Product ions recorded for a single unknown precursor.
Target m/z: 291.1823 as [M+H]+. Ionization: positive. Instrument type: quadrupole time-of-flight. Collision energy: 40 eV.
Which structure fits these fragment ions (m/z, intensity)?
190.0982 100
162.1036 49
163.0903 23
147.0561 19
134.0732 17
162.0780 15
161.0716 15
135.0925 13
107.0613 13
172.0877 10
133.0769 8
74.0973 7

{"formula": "C15H22N4O2", "groups": "amide; nitrile", "smiles": "CCc1nn(CC(=O)N(CC)CC)c(=O)c(C#N)c1CC"}
